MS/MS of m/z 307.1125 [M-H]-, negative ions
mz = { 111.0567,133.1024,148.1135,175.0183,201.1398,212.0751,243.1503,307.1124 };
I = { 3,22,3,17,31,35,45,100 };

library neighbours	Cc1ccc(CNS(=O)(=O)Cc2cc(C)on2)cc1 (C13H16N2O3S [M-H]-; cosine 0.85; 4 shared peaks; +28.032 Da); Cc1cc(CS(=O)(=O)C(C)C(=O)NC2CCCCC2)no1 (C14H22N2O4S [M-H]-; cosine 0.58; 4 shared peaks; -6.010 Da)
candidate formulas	C15H17F5O (-0.6 ppm), C15H20N2O3S (+1.0 ppm), C20H17FO2 (-4.8 ppm), C11H20N2O8 (-7.1 ppm), C8H20F3N4O3P (-8.9 ppm); 43 CHNOPSFCl formulas within 10 ppm
formula	C15H20N2O3S
fragments	212.0751 C10H14NO2S-; 175.0183 C5H7N2O3S-; 148.1135 C10H14N-; 133.1024 C10H13-
rdbe	7
smiles	Cc1cc(CS(=O)(=O)NC(C)c2c(C)cccc2C)no1
name	N-[1-(2,6-dimethylphenyl)ethyl]-1-(5-methyl-1,2-oxazol-3-yl)methanesulfonamide
instrument	Bruker timsTOF Pro 2
collision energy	20 eV
ccs	170.5
